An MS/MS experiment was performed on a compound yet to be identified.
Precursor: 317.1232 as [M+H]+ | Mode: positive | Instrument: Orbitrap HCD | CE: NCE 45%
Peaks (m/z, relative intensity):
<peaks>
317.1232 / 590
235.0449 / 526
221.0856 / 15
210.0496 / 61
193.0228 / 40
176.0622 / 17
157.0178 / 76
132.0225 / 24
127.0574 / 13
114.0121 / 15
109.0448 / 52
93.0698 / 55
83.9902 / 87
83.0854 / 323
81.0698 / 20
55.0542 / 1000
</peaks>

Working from [M+H]+: M = 317.1232 - 1.0073 = 316.1159 Da.
There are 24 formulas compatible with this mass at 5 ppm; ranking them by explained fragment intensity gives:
C16H17FN4S +0.4 ppm, 96%
C11H20F3N2O3P -1.4 ppm, 93%
C15H19ClF2N2O +1.7 ppm, 91%
C14H19F2N2O2P +2.2 ppm, 91%
C13H15F3N4O2 +3.8 ppm, 91%
The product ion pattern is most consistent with C16H17FN4S (mass error +0.4 ppm, RDBE 10).
Reading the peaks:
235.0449 C10H8FN4S+, loss of C6H10
109.0448 C7H6F+, loss of C9H12N4S; fluorobenzyl
93.0698 C7H9+, loss of C9H9FN4S
83.0854 C6H11+, loss of C10H7FN4S
55.0542 C4H7+, loss of C12H11FN4S
The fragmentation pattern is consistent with C(c1ccc(F)cc1)c1nnc2sc(C3CCCCC3)nn12, formula C16H17FN4S.
